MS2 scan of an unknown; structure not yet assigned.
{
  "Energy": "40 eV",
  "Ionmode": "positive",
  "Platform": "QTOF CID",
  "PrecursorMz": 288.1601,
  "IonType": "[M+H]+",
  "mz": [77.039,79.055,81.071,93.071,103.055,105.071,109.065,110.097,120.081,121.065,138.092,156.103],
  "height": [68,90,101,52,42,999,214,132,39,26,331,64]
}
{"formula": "C17H21NO3", "smiles": "Cc1ccccc1CC(=O)N1CCC2(CC1)CC2C(=O)O"}
